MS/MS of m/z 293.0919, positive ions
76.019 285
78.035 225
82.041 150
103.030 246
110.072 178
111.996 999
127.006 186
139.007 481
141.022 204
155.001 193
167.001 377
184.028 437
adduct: [M+H]+
formula: C12H13ClN6O
smiles: NC(=O)c1cnc(N2CCC(c3nnc[nH]3)C2)c(Cl)c1
name: 5-chloro-6-[3-(4H-1,2,4-triazol-3-yl)pyrrolidin-1-yl]pyridine-3-carboxamide
instrument: Bruker timsTOF Pro 2
collision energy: 60 eV
ccs: 164.8
